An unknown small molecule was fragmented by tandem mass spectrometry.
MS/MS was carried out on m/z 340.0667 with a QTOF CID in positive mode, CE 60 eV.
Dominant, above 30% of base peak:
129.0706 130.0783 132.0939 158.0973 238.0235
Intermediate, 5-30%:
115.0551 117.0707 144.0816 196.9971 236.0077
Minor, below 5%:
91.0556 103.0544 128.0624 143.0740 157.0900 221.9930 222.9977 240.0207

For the [M+H]+ case the neutral comes to 340.0667 - 1.0073 = 339.0594 Da.
Allowing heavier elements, C14H18BrN3O2 fits at +3.5 ppm (RDBE 7).
Assigned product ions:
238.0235 C11H13BrN+, loss of C3H6N2O2
158.0973 C11H12N+, loss of C3H7BrN2O2
144.0816 C10H10N+, loss of C4H9BrN2O2
132.0939 C10H12+, loss of C4H7BrN3O2
130.0783 C10H10+, loss of C4H9BrN3O2
129.0706 C10H9+, loss of C4H10BrN3O2
115.0551 C9H7+, loss of C5H12BrN3O2
Give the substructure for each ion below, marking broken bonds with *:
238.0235 *CN1CCc2c(Br)cc(C)cc2C1
158.0973 *CN1CCc2c(*)cc(C)cc2C1
144.0816 *c1cc(C)cc2c1CCN(*)C2
Record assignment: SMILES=Cc1cc(Br)c2c(c1)CN(CCC(=O)NC(N)=O)CC2; formula=C14H18BrN3O2
